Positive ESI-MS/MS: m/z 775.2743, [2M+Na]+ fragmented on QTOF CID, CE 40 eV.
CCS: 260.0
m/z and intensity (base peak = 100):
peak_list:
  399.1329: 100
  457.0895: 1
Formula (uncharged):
C22H20N2O4
Rings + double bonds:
14
